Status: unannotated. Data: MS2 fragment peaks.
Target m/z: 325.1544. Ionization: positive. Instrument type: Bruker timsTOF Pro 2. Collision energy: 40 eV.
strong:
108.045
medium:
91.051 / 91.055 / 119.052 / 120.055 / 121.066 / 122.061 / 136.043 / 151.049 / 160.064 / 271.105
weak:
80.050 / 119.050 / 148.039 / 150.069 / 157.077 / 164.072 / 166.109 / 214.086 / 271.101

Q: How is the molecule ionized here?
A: [M+H]+
Q: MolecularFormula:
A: C19H20N2O3
Q: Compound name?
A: N-{[6-(cyclopropylmethoxy)pyridin-3-yl]methyl}-2,3-dihydro-1-benzofuran-2-carboxamide
Q: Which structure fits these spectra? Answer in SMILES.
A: O=C(NCc1ccc(OCC2CC2)nc1)C1Cc2ccccc2O1
